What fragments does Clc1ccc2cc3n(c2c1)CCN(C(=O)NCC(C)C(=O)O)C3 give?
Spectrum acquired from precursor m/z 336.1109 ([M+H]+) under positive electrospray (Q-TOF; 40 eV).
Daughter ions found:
MZ,height,label
233.048,1.00,C12H10ClN2O+
198.079,0.80,
178.043,0.42,C10H9ClN+
164.026,0.38,C9H7ClN+
111.056,0.34,C5H7N2O+
190.042,0.34,C11H9ClN+
207.069,0.20,C11H12ClN2+
